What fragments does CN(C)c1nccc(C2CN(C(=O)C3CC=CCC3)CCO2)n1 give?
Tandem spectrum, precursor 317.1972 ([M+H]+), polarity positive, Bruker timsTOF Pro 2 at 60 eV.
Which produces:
# >30%
79.0543; 81.0698; 98.0606; 124.0863; 138.1027
# 5-30%
77.0385; 91.0541; 95.0607; 97.0763; 109.0638; 115.0551; 117.0700; 122.0717; 136.0875; 152.0821; 166.0980
